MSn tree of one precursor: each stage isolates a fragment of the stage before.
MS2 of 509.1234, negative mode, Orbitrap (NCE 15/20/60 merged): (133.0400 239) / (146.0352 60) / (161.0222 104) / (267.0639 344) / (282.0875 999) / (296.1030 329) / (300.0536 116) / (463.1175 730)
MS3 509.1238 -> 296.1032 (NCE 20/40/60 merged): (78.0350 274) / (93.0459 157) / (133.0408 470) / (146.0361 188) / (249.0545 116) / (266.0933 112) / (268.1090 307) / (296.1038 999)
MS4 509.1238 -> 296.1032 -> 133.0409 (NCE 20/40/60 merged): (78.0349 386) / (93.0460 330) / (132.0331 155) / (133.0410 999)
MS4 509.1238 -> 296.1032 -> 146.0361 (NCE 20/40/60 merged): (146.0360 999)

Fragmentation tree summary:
C25H22ClN4O6- -(C9H8ClNO3)-> C16H14N3O3- -(C9H10O2)-> C7H4N3O-
Adduct	[M+HCOO]-
Formula	C24H21ClN4O4
Smiles	COc1ccc(Cn2c(=O)c3ncccc3n(CC(=O)NCc3ccccc3Cl)c2=O)cc1
